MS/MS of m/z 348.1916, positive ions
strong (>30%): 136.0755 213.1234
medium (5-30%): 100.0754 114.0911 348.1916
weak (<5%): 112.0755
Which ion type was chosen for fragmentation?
[M+H]+
Neutral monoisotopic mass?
347.1845
Which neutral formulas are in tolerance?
C18H25N3O4 (-0.5 ppm), C13H26ClN7O2 (+1.9 ppm), C11H22FN9O3 (+3.9 ppm); 19 CHNOPSFCl formulas within 5 ppm
Formula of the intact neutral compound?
C18H25N3O4
Loss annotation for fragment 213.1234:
C8H9NO
Which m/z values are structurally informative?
100.0754 = methylene-morpholinium
Best-matching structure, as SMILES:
COc1ccccc1N1CC(C(=O)NCC2CN(C)CCO2)CC1=O
Which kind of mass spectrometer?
Orbitrap ID-X
CE:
30% (normalized)
